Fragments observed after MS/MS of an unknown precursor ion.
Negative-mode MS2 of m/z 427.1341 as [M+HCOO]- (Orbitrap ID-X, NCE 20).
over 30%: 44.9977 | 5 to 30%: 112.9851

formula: C18H23FN2O4S
rdbe: 8
smiles: C(=O)(C1CC(=O)N(c2cccc(F)c2)C1)N1CCCC(CS(C)(=O)=O)C1
